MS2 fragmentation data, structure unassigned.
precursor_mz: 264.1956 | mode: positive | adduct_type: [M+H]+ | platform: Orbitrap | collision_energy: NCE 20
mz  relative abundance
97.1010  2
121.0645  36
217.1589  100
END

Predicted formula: C16H25NO2
Proposed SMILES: NCCC(O)c1cccc(OCC2CCCCC2)c1
Identified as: Emixustat
